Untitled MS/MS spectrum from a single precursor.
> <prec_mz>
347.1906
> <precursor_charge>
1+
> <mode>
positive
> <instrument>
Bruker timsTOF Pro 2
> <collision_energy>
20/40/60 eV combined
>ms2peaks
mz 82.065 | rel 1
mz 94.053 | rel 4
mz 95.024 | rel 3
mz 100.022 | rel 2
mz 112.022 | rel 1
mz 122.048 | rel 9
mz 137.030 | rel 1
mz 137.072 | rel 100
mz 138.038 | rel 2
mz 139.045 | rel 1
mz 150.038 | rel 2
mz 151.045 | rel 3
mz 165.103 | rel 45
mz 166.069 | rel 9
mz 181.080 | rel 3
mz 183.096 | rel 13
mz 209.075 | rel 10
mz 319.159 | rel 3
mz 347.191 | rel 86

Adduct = [M+H]+
Neutral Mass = 346.1827
Precursor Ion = C18H27N4OS+
Formula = C18H26N4OS
Rdbe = 8
Groups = amide, piperidine, pyrazole, thiazole
Name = 1-[1-ethyl-3-(propan-2-yl)-1H-pyrazole-5-carbonyl]-4-(5-methyl-1,3-thiazol-2-yl)piperidine
Smiles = CCn1nc(C(C)C)cc1C(=O)N1CCC(c2ncc(C)s2)CC1
